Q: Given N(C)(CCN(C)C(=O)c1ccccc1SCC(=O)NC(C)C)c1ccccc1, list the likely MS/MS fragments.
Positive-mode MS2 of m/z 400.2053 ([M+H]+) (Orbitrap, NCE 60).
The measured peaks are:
m/e & norm. int. & ion \\
293.1321 & 16 & C15H21N2O2S+ \\
194.0633 & 9 & C10H12NOS+ \\
193.0555 & 52 & C10H11NOS+ \\
192.0476 & 100 & C10H10NOS+ \\
178.0321 & 4 & C9H8NOS+ \\
160.0755 & 22 & C10H10NO+ \\
152.0163 & 11 &  \\
148.0754 & 2 & C9H10NO+ \\
137.0055 & 5 & C7H5OS+ \\
135.9978 & 2 & C7H4OS+ \\
134.0963 & 3 & C9H12N+ \\
105.0333 & 14 & C7H5O+ \\
86.0598 & 21 & C4H8NO+ \\
72.0806 & 13 & C4H10N+ \\
68.0493 & 3 & C4H6N+ \\
58.0650 & 7 & C3H8N+ \\
